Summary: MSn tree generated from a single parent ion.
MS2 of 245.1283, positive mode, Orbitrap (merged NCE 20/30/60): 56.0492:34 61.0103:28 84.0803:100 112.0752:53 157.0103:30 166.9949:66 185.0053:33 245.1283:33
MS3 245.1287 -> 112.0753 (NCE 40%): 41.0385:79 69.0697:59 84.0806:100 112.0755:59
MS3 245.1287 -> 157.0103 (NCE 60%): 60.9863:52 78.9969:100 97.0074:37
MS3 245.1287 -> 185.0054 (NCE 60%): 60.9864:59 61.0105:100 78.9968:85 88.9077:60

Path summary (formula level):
C14H17N2O2+ -(C8H7NO)-> C6H10NO+
Adduct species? [M+H-H2O]+. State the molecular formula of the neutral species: C14H18N2O3. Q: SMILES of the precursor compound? Cc1cccc(NC(=O)N2CCCC(C(=O)O)C2)c1.
